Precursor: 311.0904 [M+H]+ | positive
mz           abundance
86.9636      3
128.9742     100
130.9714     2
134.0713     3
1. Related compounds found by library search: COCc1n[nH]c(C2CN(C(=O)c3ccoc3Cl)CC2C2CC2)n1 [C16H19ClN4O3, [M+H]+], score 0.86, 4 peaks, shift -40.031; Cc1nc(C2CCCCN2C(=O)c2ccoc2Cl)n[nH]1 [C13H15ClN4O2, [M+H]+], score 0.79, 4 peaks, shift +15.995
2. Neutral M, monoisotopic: 310.0833
3. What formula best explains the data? C13H15ClN4O3
4. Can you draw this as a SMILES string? COC1CC(c2nncn2C)N(C(=O)c2ccoc2Cl)C1
5. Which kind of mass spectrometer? Bruker timsTOF Pro 2
6. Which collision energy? 40 eV
7. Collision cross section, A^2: 166.3
